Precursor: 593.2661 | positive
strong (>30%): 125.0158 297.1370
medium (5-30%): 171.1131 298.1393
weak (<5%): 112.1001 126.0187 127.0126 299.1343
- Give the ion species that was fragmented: [2M+H]+
- Which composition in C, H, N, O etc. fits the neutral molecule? C15H21ClN2O2
- Ion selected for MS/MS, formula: C30H43Cl2N4O4+
- Main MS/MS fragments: 297.1370 C15H22ClN2O2+; 171.1131 C8H15N2O2+; 125.0158 C7H6Cl+
- Enter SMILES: CC1CN(C(=O)COCc2ccccc2Cl)CC(C)N1
- Which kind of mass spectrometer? Bruker timsTOF Pro 2
- Which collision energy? 20/40/60 eV combined
- CCS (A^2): 234.9
